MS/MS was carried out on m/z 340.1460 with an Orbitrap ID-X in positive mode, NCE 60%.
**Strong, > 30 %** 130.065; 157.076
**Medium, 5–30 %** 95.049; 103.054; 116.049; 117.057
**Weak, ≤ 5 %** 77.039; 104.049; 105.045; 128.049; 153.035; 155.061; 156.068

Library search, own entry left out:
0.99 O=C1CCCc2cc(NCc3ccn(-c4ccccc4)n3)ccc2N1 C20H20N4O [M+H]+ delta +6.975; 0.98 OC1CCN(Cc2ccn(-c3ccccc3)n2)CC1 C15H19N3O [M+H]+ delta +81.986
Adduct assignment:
[M+H]+
Candidate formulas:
C19H18FN3O2 (+1.2 ppm), C9H19F2N9OS (-4.2 ppm), C22H17N3O (+4.6 ppm); 27 CHNOPSFCl formulas within 5 ppm
Proposed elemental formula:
C19H18FN3O2
Determine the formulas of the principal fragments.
157.076 C10H9N2+, 156.068 C10H8N2+, 130.065 C9H8N+, 117.057 C8H7N+, 116.049 C8H6N+
Count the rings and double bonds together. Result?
12
Assigned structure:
COc1cccc(C(=O)N(C)Cc2ccn(-c3ccccc3)n2)c1F
